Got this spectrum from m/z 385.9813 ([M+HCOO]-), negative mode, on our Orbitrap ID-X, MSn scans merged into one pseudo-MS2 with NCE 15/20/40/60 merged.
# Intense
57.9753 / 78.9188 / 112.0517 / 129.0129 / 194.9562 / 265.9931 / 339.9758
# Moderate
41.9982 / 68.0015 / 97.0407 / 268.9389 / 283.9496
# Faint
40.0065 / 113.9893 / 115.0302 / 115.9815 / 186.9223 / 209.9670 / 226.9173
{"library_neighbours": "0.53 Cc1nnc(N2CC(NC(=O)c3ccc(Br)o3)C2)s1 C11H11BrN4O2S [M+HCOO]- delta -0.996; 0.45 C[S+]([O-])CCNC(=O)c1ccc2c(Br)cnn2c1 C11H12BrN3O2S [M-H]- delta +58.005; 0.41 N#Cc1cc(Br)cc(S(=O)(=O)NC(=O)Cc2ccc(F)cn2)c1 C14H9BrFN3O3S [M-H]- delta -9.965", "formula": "C12H12BrN3O2S", "fragments": "339.9758 C12H11BrN3O2S-, 283.9496 C9H7BrN3OS-, 129.0129 C4H5N2OS-, 78.9188 Br-, 57.9753 CNS-", "groups": "amide, thioether, benzene ring, aryl bromide", "smiles": "CCc1nnc(SCC(=O)Nc2cccc(Br)c2)o1"}
